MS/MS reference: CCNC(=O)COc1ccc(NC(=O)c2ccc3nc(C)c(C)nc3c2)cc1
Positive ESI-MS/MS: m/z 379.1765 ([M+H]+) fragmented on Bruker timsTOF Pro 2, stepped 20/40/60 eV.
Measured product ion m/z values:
mz	Intensity	ion
142.0532	4	C9H6N2+
157.0769	40	C10H9N2+
158.0843	24	C10H10N2+
185.0721	98	C11H9N2O+
294.1247	10	C17H16N3O2+
306.1256	6	C18H16N3O2+
334.1196	5	C19H16N3O3+
379.1770	100	C21H23N4O3+
